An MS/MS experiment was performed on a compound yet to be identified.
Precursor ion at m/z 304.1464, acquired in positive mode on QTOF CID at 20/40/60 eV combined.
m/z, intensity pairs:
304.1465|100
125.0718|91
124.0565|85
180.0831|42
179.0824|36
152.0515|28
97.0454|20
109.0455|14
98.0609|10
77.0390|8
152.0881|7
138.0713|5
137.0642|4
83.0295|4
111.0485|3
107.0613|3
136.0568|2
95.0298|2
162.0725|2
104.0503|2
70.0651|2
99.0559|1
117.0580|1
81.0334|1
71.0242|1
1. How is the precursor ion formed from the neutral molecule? [M+H]+
2. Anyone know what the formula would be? C16H18FN3O2
3. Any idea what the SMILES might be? Cc1ccc(NC(=O)CCn2cnc(C)c(C)c2=O)cc1F
